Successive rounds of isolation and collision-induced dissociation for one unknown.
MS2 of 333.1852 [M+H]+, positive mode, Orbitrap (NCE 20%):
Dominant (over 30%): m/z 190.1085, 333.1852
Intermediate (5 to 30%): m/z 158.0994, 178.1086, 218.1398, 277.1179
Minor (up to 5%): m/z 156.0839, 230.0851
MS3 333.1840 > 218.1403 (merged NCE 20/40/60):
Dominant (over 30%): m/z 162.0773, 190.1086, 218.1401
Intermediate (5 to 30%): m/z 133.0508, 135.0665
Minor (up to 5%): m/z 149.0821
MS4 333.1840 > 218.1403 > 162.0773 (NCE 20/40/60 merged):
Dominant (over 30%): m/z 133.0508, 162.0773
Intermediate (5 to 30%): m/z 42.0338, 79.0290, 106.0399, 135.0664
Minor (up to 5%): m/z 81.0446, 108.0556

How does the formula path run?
C16H25N6S+ -(C5H9NS)-> C11H16N5+ -(C4H8)-> C7H8N5+
1. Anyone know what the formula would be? C16H24N6S
2. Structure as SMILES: C1CN(c2ncnc3c2ncn3C)CCN(C2CCSCC2)C1
